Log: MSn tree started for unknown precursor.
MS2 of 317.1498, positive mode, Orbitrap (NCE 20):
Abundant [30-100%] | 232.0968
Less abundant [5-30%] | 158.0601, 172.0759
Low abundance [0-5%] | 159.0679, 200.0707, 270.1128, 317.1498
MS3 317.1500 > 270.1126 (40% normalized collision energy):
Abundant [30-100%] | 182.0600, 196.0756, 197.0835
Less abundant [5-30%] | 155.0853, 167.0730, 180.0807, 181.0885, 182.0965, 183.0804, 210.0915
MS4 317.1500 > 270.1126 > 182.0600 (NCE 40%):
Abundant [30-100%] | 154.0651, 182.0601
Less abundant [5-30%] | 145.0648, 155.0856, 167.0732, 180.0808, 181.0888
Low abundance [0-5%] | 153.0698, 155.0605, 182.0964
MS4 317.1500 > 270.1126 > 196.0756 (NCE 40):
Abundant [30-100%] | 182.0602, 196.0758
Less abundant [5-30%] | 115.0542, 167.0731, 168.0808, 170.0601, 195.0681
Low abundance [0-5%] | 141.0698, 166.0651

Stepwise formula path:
C17H21N2O4+ -(CH5NO)-> C16H16NO3+ -(C4H8O2)-> C12H8NO+
C17H21N2O4+ -(CH5NO)-> C16H16NO3+ -(C3H6O2)-> C13H10NO+
- Precursor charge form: [M+H]+
- Identify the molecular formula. C17H20N2O4
- Best-matching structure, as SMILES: COC(=O)COc1ccc(NC(=O)C(C)CN)c2ccccc12
